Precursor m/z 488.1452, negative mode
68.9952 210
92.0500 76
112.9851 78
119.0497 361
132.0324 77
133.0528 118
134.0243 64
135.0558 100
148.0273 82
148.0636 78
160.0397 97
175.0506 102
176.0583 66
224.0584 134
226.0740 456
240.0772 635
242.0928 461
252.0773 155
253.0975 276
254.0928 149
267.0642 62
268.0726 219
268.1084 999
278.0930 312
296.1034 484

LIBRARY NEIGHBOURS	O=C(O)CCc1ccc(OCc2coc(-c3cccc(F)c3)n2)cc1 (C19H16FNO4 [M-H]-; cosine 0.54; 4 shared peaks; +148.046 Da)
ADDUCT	[M+HCOO]-
CANDIDATE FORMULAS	C18H24ClF2N7S (-0.1 ppm), C25H21N3O5 (-2.5 ppm), C23H20F3N3O3 (+3.0 ppm), C12H29Cl2F2N7O2S (+4.8 ppm); 117 CHNOPSFCl formulas within 5 ppm
FORMULA	C25H21N3O5
RDBE	17
SMILES	CC1Oc2ccc(NC(=O)c3cccc(NC(=O)C4Cc5ccccc5O4)c3)cc2NC1=O
INSTRUMENT	Orbitrap ID-X
COLLISION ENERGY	60% (normalized)
